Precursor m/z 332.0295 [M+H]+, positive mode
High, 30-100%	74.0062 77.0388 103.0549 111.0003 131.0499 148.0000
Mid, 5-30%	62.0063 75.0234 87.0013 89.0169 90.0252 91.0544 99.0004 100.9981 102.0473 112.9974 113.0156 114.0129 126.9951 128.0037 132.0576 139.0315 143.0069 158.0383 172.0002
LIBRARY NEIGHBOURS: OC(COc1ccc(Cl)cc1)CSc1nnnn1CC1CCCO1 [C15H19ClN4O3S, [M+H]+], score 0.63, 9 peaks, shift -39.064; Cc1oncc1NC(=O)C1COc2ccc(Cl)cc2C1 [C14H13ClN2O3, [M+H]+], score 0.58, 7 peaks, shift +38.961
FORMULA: C12H14ClN3O2S2
PRECURSOR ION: C12H15ClN3O2S2+
FRAGMENTS: 111.0003 C6H4Cl+; 103.0549 C8H7+; 77.0388 C6H5+
RDBE: 7
SMILES: CNc1nnc(SCC(O)COc2ccc(Cl)cc2)s1
INSTRUMENT: Bruker timsTOF Pro 2
COLLISION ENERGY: 60 eV
CCS: 165.3
